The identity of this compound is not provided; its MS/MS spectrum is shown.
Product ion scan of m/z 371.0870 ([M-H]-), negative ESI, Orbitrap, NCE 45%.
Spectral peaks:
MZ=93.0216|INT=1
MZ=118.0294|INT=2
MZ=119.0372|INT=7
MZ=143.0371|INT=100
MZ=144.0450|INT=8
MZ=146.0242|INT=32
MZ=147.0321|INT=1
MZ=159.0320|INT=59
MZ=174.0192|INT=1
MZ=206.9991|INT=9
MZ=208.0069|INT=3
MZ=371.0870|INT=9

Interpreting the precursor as [M-H]- gives M = 371.0870 + 1.0073, i.e. 372.0943 Da.
Formula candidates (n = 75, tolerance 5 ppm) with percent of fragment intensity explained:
C11H13FN8O6 +0.2 ppm, 100%
C19H17FN2O3S -0.3 ppm, 100%
C10H19F2N6O3PS -0.6 ppm, 100%
C9H15F3N8O3S +0.8 ppm, 99%
C12H17N6O6P -1.2 ppm, 95%
In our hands C19H17FN2O3S and C11H13FN8O6 covered the product ions equally; we went with C19H17FN2O3S (-0.3 ppm, RDBE 12).
Fragment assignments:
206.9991 C9H5NO3S-, loss of C10H11FN
144.0450 C9H6NO-, loss of C10H10FNO2S
143.0371 C9H5NO-, loss of C10H11FNO2S
All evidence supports C19H17FN2O3S with the connectivity Cc1cc(F)cc2c1CN(S(=O)(=O)c1ccc3[nH]c(=O)ccc3c1)CC2.
